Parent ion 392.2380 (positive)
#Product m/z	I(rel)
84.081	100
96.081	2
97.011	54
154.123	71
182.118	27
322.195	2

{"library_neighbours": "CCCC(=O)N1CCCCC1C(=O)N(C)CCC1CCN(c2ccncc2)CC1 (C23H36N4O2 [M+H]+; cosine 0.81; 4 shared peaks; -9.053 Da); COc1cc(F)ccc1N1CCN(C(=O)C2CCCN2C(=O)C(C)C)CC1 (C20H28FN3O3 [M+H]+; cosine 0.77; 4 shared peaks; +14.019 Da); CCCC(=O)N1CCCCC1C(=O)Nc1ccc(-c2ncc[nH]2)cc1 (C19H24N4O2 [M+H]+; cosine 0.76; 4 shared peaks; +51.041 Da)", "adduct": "[M+H]+", "candidate_formulas": "C16H28F3N7O (-0.1 ppm), C21H33N3O2S (+3.5 ppm), C12H32F2N7O3P (+8.9 ppm); 43 CHNOPSFCl formulas within 10 ppm", "formula": "C21H33N3O2S", "name": "1-(2-methylpropanoyl)-N-({1-[(thiophen-2-yl)methyl]piperidin-3-yl}methyl)piperidine-2-carboxamide", "smiles": "CC(C)C(=O)N1CCCCC1C(=O)NCC1CCCN(Cc2cccs2)C1", "instrument": "Bruker timsTOF Pro 2", "collision_energy": "40 eV", "ccs": "192.3"}
